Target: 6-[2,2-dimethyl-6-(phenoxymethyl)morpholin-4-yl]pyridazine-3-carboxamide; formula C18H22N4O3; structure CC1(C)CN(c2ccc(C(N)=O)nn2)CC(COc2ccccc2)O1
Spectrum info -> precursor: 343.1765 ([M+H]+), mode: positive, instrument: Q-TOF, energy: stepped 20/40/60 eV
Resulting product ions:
strong (>30%): 343.178 [C18H23N4O3+]
medium (5-30%): 105.071 [C8H9+] 133.066 [C9H9O+] 151.062 [C6H7N4O+] 177.078 [C8H9N4O+] 235.120 [C11H15N4O2+] 249.135 [C12H17N4O2+] 326.152 [C18H20N3O3+]
Ion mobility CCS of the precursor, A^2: 181.8
